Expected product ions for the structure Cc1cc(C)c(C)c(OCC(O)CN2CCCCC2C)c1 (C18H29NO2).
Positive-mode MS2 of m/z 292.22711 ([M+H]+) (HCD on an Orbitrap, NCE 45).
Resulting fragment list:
- 30-100%: 112.11199, 156.13829
- 5-30%: 44.04951, 98.09634, 138.12769, 149.09610, 175.11191, 292.22763
- 0-5%: 55.05418, 140.14329, 147.11684, 160.08824
